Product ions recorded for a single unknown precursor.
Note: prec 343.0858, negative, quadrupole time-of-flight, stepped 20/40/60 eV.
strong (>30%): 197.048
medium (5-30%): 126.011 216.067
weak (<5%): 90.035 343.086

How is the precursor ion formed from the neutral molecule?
[M-H]-
Which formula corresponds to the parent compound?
C18H17ClN2O3
Putative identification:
N-(2-chlorophenyl)-2-[1-(2,3-dihydro-1-benzofuran-3-yl)-N-methylformamido]acetamide
Structure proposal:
CN(CC(=O)Nc1ccccc1Cl)C(=O)C1COc2ccccc21
